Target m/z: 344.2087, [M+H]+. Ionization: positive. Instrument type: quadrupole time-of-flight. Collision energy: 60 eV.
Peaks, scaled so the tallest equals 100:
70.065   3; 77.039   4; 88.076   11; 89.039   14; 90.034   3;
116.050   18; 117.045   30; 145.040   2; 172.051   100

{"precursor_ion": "C18H26N5O2+", "formula": "C18H25N5O2", "smiles": "CCC(C)(CNC(=O)c1cnn(-c2ccccc2)n1)N1CCOCC1"}
